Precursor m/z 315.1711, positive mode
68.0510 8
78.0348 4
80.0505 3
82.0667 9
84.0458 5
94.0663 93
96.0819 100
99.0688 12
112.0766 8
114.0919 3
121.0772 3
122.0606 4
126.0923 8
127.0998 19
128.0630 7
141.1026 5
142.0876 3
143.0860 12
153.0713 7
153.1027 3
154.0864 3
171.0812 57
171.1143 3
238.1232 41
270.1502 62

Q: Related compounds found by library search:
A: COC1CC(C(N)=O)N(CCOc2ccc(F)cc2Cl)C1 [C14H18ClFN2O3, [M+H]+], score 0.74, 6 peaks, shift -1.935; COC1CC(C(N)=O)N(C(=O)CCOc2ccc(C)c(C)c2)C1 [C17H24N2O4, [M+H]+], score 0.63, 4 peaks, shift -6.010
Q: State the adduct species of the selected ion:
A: [M+H]+
Q: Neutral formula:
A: C18H22N2O3
Q: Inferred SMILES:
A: COC1CC(C(N)=O)N(CCOc2cccc3ccccc23)C1
Q: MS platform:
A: Bruker timsTOF Pro 2
Q: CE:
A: 40 eV
Q: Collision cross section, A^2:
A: 173.1
